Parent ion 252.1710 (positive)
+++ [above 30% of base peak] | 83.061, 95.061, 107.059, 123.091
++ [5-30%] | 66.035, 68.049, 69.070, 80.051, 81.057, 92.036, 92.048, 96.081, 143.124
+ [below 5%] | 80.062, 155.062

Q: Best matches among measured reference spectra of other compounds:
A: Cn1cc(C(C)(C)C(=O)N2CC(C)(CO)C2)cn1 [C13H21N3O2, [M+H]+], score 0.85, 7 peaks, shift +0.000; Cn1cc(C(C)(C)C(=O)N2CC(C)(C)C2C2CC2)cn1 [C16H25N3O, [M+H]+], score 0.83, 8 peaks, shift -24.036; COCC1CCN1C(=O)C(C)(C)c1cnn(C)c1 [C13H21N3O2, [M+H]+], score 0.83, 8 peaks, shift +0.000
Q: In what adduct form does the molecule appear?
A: [M+H]+
Q: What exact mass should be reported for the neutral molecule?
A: 251.1634
Q: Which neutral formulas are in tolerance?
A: C13H21N3O2 (+1.4 ppm), C10H22FN3O3 (-3.2 ppm), C8H22ClN7 (+4.8 ppm), C11H26NO3P (-5.2 ppm), C12H26ClNO2 (-5.9 ppm)
Q: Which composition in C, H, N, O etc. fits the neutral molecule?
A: C13H21N3O2
Q: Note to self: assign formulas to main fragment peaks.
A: 123.091 C7H11N2+; 107.059 C6H7N2+; 96.081 C6H10N+; 83.061 C4H7N2+; 81.057 C5H7N+; 80.051 C5H6N+; 69.070 C5H9+; 66.035 C4H4N+
Q: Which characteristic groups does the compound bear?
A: amide; alcohol; pyrazole
Q: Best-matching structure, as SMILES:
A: CCC1(O)CN(C(=O)C(C)(C)c2cnn(C)c2)C1
Q: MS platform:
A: Bruker timsTOF Pro 2
Q: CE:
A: 60 eV
Q: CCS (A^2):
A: 158.9
